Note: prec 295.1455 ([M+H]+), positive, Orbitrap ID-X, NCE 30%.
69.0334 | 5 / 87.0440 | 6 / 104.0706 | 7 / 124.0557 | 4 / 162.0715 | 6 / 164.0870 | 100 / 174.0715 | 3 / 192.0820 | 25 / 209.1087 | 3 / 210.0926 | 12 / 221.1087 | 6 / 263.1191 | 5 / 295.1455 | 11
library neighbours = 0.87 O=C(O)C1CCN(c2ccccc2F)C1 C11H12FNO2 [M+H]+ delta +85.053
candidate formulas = C15H19FN2O3 (+0.9 ppm), C8H19FN8OS (-1.5 ppm), C17H23ClO2 (-1.5 ppm); 13 CHNOPSFCl formulas within 5 ppm
formula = C15H19FN2O3
fragments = 221.1087 C12H14FN2O+; 192.0820 C11H11FNO+; 164.0870 C10H11FN+; 104.0706 C4H10NO2+; 87.0440 C4H7O2+
smiles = C1CC(C(=O)NCCC(=O)OC)CN1c1ccccc1F
